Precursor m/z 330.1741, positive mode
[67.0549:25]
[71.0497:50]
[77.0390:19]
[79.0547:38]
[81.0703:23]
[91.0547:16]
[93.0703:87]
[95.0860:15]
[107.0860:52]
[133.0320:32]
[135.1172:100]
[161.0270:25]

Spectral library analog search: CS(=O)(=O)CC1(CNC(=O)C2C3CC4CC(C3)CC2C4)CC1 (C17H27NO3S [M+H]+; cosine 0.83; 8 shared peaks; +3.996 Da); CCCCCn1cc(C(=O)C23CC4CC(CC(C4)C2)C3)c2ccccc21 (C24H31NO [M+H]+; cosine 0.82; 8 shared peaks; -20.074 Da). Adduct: [M+H]+. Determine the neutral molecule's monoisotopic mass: 329.1661. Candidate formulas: C16H27NO4S (+2.3 ppm), C18H29Cl2N (-2.7 ppm), C12H20F5N5 (+8.9 ppm); 33 CHNOPSFCl formulas within 10 ppm. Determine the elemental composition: C16H27NO4S. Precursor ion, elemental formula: C16H28NO4S+. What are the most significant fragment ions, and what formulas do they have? 161.0270 C6H9O3S+; 135.1172 C10H15+; 133.0320 C5H9O2S+; 107.0860 C8H11+; 93.0703 C7H9+; 79.0547 C6H7+; 71.0497 C4H7O+; 67.0549 C5H7+. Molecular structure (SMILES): CS(=O)(=O)C1(C(=O)NCC2CCC3(CCCCC3)O2)CCC1. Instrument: Bruker timsTOF Pro 2. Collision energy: 40 eV. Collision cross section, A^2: 176.8.
